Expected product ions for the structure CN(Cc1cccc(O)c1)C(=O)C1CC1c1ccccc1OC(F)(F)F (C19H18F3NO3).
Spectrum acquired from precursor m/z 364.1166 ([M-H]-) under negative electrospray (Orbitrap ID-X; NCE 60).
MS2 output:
ion 84.9901: 999 CF3O-; ion 106.0419: 36 C7H6O-; ion 107.0497: 60 C7H7O-; ion 119.0496: 42 C8H7O-; ion 121.0289: 23; ion 136.0761: 32 C8H10NO-; ion 159.0318: 44 C9H5NO2-; ion 160.0395: 29 C9H6NO2-; ion 174.0553: 99 C10H8NO2-; ion 175.0630: 41 C10H9NO2-
